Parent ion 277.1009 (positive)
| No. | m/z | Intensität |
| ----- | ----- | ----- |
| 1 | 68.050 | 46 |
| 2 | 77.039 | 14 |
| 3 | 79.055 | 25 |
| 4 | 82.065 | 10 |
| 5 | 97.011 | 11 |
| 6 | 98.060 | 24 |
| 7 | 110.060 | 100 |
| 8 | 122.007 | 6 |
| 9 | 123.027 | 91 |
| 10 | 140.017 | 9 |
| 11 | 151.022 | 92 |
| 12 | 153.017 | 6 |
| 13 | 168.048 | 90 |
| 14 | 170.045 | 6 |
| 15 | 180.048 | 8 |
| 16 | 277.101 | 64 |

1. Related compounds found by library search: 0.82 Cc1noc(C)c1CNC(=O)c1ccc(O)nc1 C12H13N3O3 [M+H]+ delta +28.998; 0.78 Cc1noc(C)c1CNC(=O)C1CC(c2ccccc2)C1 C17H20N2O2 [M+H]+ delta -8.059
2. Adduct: [M+H]+
3. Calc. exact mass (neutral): 276.0932
4. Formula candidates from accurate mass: C7H16N8S2 (-1.1 ppm), C14H16N2O2S (+1.4 ppm), C9H11F3N6O (-3.7 ppm); 35 CHNOPSFCl formulas within 10 ppm
5. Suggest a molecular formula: C14H16N2O2S
6. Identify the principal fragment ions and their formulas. 168.048 C8H10NOS+; 151.022 C8H7OS+; 123.027 C7H7S+; 110.060 C6H8NO+; 68.050 C4H6N+
7. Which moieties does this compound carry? amide, thiophene
8. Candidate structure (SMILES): c1(C2CC2)ccsc1C(=O)NCc1c(C)noc1C
9. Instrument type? Bruker timsTOF Pro 2
10. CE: 20/40/60 eV combined
11. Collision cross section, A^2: 165.6
